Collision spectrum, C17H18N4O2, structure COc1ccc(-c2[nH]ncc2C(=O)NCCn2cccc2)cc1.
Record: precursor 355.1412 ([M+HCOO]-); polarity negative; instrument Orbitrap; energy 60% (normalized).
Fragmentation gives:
66.0343,"0.057" [C4H4N-] 118.0291,"0.066" [C7H4NO-] 130.0416,"0.196" 158.0476,"1.000" [C9H6N2O-] 173.0709,"0.141" [C10H9N2O-]
185.0343,"0.050" [C10H5N2O2-] 214.0612,"0.217" [C11H8N3O2-] 228.0769,"0.178" [C12H10N3O2-] 293.1031,"0.115" [C16H13N4O2-] 294.1111,"0.256"
